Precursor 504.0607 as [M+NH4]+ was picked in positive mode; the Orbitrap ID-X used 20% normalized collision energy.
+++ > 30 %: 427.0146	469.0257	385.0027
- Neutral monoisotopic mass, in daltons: 486.0273
- What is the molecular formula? C24H16Cl2O7
- What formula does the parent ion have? C24H20Cl2NO7+
- Major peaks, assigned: 469.0257 C24H15Cl2O6+; 427.0146 C22H13Cl2O5+; 385.0027 C20H11Cl2O4+
- Compound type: Organoheterocyclic compounds > Benzopyrans > 1-benzopyrans
- Functional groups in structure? carboxylic acid; ester; benzene ring; aryl chloride
- Top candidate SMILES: CC(=O)Oc1cc2c(cc1Cl)C(c1ccccc1C(=O)O)c1cc(Cl)c(OC(C)=O)cc1O2
